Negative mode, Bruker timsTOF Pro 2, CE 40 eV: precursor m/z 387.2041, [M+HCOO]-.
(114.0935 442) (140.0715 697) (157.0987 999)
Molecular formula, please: C19H26N4O2
Note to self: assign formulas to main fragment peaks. 157.0987 C7H13N2O2-; 140.0715 C7H10NO2-; 114.0935 C6H12NO-
Annotation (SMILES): Cn1ccnc1CC(NC(=O)NC1(CO)CCCC1)c1ccccc1
State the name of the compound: 3-[1-(hydroxymethyl)cyclopentyl]-1-[2-(1-methyl-1H-imidazol-2-yl)-1-phenylethyl]urea
